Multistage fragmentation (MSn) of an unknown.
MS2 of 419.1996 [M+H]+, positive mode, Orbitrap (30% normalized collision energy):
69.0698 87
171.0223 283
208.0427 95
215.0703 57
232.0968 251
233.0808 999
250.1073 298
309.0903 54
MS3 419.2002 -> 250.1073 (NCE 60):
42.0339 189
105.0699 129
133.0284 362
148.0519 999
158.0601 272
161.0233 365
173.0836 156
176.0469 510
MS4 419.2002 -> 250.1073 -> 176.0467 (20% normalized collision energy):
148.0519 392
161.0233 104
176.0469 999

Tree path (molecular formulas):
C22H31N2O4S+ -(C9H15NS)-> C13H16NO4+
{"formula": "C22H30N2O4S", "smiles": "COc1ccc(OC)c(C2NC(=S)NC(C)=C2C(=O)OC2CCC(C)C(C)C2)c1"}
